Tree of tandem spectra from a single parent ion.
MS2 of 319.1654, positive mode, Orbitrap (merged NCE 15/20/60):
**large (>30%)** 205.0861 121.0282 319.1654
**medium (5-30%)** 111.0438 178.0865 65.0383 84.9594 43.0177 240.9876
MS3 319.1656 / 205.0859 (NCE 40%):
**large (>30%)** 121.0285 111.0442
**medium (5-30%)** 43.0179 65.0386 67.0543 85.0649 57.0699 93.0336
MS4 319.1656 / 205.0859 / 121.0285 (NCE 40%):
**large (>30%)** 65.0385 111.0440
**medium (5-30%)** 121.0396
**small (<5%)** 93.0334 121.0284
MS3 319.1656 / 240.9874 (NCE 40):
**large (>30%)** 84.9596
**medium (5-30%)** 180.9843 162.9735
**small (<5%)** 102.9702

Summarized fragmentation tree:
C17H23N2O4+, minus C5H10N2O gives C12H13O3+, minus C5H8O gives C7H5O2+
Q: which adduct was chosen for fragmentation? [M+H]+
What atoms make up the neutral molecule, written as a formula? C17H22N2O4
Molecular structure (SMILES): CN1CCN(C(=O)c2cccc(OCC3CCCO3)c2)CC1=O
